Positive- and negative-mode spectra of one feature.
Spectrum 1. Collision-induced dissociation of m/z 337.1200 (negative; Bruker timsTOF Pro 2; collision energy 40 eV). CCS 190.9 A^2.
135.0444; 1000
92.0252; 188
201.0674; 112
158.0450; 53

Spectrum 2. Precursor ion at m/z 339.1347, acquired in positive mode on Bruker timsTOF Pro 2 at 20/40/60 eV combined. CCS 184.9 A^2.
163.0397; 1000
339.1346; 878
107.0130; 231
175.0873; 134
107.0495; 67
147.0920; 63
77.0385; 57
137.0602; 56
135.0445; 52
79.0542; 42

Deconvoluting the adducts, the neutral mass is 338.1273 from 337.1200 as [M-H]-, 338.1274 from 339.1347 as [M+H]+.
1. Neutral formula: C19H18N2O4
2. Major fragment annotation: from the [M-H]- precursor, 201.0674 C11H9N2O2-; 135.0444 C8H7O2-; 92.0252 C6H4O-
3. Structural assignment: CN1C(=O)CCc2cc(NC(=O)c3cccc4c3OCCO4)ccc21
